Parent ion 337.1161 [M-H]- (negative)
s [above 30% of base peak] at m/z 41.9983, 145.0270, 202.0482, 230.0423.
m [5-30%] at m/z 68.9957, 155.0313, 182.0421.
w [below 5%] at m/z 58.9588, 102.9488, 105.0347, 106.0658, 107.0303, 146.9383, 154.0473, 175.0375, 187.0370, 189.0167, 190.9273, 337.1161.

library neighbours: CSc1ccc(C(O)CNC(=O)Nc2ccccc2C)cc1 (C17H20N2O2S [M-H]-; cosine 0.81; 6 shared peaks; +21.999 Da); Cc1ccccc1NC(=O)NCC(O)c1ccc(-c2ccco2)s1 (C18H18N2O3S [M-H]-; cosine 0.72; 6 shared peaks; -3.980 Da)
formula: C17H17F3N2O2
precursor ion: C17H16F3N2O2-
fragments: 202.0482 C9H7F3NO-, 182.0421 C9H6F2NO-, 155.0313 C8H5F2O-, 145.0270 C7H4F3-, 41.9983 CNO-
diagnostic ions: 41.9983 = cyanate
groups: alcohol, urea, benzene ring, trifluoromethyl
smiles: Cc1ccc(NC(=O)NCC(O)c2ccc(C(F)(F)F)cc2)cc1
instrument: Orbitrap ID-X, MSn scans merged into one pseudo-MS2
collision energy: merged NCE 15/20/40/60
